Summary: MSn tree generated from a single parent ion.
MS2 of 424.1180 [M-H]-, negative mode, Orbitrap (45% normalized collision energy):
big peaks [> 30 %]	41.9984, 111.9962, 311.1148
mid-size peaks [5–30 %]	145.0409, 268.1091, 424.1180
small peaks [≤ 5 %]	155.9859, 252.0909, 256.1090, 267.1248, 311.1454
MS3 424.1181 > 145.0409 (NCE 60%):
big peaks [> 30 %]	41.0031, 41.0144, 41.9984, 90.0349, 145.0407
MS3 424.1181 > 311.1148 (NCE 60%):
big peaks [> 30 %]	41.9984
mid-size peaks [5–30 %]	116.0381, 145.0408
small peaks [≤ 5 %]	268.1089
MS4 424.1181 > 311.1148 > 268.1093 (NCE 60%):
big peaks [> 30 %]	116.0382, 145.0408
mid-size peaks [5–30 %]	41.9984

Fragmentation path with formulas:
C21H19ClN5O3- -(C13H14ClN3O2)-> C8H5N2O-
C21H19ClN5O3- -(C5H4ClN)-> C16H15N4O3- -(CHNO)-> C15H14N3O2-
Q: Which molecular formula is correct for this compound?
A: C21H20ClN5O3
Q: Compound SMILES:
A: O=C(NCC1CCCN(C(=O)c2n[nH]c3ccccc3c2=O)C1)c1ccncc1Cl
